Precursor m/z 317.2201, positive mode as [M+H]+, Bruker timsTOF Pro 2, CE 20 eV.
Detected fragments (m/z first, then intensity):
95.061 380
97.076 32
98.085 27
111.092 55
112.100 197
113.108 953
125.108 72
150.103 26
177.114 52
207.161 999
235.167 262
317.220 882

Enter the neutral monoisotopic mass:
316.2124
Calculated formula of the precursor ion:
C15H25N8+
For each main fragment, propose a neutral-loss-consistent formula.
235.167 C11H19N6+; 207.161 C11H19N4+; 177.114 C9H13N4+; 125.108 C7H13N2+; 113.108 C6H13N2+; 112.100 C6H12N2+; 111.092 C6H11N2+; 95.061 C5H7N2+
What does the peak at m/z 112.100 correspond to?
C6H12N2+
Precursor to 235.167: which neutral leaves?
C4H6N2
Formula:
C15H24N8
What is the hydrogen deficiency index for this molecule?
8
functional_groups:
tertiary amine; piperazine; imidazole
Which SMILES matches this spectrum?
CC1CN(Cc2nnnn2C2CC2)CCN1Cc1nccn1C
